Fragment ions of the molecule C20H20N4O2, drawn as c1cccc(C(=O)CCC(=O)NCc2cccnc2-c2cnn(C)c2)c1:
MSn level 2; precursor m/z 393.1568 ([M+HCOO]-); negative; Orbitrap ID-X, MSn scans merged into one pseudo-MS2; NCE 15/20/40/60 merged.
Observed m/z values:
ProductMz|I
44.998|56
133.066|16
156.057|11
158.061|8
159.045|9
187.099|46
269.104|57
347.151|100
